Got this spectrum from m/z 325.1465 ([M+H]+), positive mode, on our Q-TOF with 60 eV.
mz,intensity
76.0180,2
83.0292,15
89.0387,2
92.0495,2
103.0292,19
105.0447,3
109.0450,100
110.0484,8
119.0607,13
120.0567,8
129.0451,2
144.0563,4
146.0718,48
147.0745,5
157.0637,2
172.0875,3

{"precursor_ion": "C18H18FN4O+", "formula": "C18H17FN4O", "groups": "amide; aniline nitrogen; nitrile; benzene ring; pyridine; piperazine; aryl fluoride", "smiles": "N#Cc1ccnc(N2CCN(C(=O)Cc3cccc(F)c3)CC2)c1"}
